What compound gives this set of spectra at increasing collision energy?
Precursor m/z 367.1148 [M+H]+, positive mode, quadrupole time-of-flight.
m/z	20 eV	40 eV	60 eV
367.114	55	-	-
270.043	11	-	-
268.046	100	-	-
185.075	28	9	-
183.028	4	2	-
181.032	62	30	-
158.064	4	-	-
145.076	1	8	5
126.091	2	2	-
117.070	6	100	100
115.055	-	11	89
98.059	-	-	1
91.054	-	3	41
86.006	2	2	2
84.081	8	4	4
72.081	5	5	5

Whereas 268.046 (C12H14NO2S2+) is the most intense fragment under gentle conditions, 117.070 (C9H9+) prevails under harsh ones.
FRAGMENTS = 268.046 C12H14NO2S2+, 185.075 C8H13N2OS+, 181.032 C9H9O2S+, 117.070 C9H9+, 115.055 C9H7+, 91.054 C7H7+
FORMULA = C17H22N2O3S2
SMILES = CN(C(=O)C1CSCN1S(=O)(=O)c1ccc2c(c1)CCC2)C1CC1
